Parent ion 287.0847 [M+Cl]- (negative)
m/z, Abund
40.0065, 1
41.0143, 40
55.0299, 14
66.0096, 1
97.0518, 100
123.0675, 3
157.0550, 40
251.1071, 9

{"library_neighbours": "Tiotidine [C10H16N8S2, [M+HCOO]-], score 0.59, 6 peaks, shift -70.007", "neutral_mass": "252.1157", "candidate_formulas": "C8H18FN4O2P (+0.6 ppm), C10H16N6S (-1.7 ppm), C9H20N2O4S (+3.7 ppm), C12H17ClN4 (+4.5 ppm); 10 CHNOPSFCl formulas within 5 ppm", "formula": "C10H16N6S", "precursor_ion": "C10H16ClN6S-", "class": "Azoles / Imidazoles", "groups": "nitrile; guanidine; thioether; imidazole", "smiles": "CN=C(NC#N)NCCSCc1nc[nH]c1C", "name": "cimetidine", "instrument": "Orbitrap ID-X, MSn scans merged into one pseudo-MS2", "collision_energy": "stepped or merged NCE 15/20/40/60"}
